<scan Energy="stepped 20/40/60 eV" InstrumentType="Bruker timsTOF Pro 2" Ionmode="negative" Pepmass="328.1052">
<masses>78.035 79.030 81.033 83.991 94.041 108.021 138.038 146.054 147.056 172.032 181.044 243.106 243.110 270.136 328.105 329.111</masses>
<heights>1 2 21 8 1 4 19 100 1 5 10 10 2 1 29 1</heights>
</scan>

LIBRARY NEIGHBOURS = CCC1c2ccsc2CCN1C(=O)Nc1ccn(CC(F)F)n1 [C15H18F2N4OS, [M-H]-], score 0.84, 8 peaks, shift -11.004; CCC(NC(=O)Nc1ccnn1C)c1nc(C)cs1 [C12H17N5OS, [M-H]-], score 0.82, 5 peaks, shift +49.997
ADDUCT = [M-H]-
FORMULA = C13H17F2N5OS
PRECURSOR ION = C13H16F2N5OS-
SMILES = CCC(C)(NC(=O)Nc1cnn(CC(F)F)c1)c1nccs1
